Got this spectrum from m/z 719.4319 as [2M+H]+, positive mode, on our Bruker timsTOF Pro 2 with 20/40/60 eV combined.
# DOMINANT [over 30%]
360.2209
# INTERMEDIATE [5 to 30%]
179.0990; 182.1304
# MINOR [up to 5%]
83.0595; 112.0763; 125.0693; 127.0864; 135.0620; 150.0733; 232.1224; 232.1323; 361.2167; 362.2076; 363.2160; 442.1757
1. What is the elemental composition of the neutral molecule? C19H26FN5O
2. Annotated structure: CN1CCOC(CNC(c2cncc(F)c2)C2CC2)C1c1cncn1C
